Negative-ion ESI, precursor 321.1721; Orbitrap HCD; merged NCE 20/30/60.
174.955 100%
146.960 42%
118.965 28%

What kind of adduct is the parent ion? [M-H]-. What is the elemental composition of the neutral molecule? C19H22N4O.
